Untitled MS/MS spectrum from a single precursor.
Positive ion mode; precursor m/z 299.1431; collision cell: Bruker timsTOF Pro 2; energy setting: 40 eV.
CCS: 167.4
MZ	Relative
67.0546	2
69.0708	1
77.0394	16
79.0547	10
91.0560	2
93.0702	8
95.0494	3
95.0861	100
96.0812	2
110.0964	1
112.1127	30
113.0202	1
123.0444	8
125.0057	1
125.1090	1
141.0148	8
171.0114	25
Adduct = [M+H]+
Neutral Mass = 298.1351
Fragments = 171.0114 C7H7O3S+; 112.1127 C7H14N+; 95.0861 C7H11+; 79.0547 C6H7+; 77.0394 C6H5+
Formula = C14H22N2O3S
Smiles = COc1ccccc1S(=O)(=O)NC1CCCCC1CN
